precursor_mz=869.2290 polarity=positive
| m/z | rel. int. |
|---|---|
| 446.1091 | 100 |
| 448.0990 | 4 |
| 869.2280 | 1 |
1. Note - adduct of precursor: [2M+Na]+
2. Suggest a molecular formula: C21H21N5OS2
3. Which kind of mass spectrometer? Bruker timsTOF Pro 2
4. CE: 20 eV
5. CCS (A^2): 271.7
